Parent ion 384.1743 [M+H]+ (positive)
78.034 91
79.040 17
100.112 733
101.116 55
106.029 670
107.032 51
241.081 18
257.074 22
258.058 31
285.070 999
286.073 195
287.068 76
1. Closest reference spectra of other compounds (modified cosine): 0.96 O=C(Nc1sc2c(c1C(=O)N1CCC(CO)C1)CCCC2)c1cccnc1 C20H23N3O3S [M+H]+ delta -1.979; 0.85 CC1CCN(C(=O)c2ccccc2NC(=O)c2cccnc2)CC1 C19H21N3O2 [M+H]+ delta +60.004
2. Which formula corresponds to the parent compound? C21H25N3O2S
3. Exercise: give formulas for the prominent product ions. 285.070 C15H13N2O2S+; 258.058 C14H12NO2S+; 106.029 C6H4NO+; 100.112 C6H14N+; 78.034 C5H4N+
4. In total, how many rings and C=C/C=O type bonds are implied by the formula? 11
5. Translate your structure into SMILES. CCC1CCN(C(=O)c2c(NC(=O)c3cccnc3)sc3c2CCCC3)C1
6. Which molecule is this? N-[3-(3-ethylpyrrolidine-1-carbonyl)-4,5,6,7-tetrahydro-1-benzothiophen-2-yl]pyridine-3-carboxamide
7. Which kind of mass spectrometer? Bruker timsTOF Pro 2
8. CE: 40 eV
9. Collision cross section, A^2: 196.7
